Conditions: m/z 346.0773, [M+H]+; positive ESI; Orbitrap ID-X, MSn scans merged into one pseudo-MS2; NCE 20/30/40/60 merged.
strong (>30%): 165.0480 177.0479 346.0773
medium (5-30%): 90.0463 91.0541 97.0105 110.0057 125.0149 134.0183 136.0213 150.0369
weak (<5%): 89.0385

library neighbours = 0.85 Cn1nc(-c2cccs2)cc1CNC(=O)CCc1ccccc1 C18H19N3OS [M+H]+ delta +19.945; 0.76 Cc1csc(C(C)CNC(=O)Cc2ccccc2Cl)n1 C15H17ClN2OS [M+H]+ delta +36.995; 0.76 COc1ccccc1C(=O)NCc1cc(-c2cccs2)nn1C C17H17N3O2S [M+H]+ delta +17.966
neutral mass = 345.0703
formula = C17H16ClN3OS
precursor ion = C17H17ClN3OS+
fragments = 177.0479 C9H9N2S+; 165.0480 C8H9N2S+; 125.0149 C7H6Cl+
smiles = C(NC(=O)Cc1ccccc1Cl)c1cc(-c2cccs2)nn1C
